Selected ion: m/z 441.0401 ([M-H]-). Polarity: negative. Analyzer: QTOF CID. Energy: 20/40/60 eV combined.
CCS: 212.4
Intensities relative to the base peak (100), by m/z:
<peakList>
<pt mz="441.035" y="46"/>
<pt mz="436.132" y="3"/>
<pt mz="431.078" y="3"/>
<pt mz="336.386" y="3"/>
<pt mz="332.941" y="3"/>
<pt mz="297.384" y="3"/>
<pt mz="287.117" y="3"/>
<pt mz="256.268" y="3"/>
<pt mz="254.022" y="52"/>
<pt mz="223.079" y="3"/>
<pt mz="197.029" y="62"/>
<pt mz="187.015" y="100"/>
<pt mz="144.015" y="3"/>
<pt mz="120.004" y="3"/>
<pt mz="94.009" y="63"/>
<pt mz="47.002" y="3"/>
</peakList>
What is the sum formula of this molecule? C18H14ClF3N4O2S
2D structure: Cn1nc(C(F)F)c2cc(C(=O)NC3CCN(c4ccc(F)c(Cl)c4)C3=O)sc21
